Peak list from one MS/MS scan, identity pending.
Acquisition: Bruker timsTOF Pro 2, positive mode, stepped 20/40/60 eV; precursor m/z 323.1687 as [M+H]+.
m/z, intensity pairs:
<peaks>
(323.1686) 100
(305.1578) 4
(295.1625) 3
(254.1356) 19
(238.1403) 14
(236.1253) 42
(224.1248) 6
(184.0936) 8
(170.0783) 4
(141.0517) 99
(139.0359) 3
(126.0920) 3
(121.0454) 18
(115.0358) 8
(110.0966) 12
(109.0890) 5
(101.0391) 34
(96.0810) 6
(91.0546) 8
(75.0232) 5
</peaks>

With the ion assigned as [M+H]+, the free molecule has mass 323.1687 - 1.0073 = 322.1614.
We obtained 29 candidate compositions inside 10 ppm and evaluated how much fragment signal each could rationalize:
C13H21F3N4O2 -0.7 ppm, 77%
C16H20F2N4O +2.8 ppm, 100%
C9H17F3N10 +7.6 ppm, 79%
The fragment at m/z 305.1578 argues against C9H17F3N10, since only C16H20F2N4O gives a fit, namely C16H19F2N4+.
Consensus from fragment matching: C16H20F2N4O (+2.8 ppm error, RDBE 8).
The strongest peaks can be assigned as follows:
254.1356 C14H18F2NO+, loss of C2H3N3
238.1403 C14H18F2N+, loss of C2H3N3O
236.1253 C14H16F2N+, loss of C2H5N3O
141.0517 C8H7F2+, loss of C8H14N4O
121.0454 C8H6F+, loss of C8H15FN4O
110.0966 C7H12N+, loss of C9H9F2N3O
101.0391 C8H5+, loss of C8H16F2N4O
It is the C16H20F2N4O compound drawn as OC1(Cn2ccnn2)CCCN(CCc2ccc(F)c(F)c2)C1.
